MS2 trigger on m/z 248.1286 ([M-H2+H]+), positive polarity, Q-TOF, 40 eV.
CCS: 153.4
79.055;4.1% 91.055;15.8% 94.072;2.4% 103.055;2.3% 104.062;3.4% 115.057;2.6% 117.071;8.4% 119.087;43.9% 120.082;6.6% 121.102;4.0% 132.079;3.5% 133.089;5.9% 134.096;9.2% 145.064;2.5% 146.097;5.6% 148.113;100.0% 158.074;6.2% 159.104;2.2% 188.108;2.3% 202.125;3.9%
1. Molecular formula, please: C14H19NO3
2. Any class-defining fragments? 91.055 = benzyl/tropylium
3. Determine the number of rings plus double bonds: 6
4. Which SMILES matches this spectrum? COc1ccc2c(c1)CCCC2CNC(=O)CO
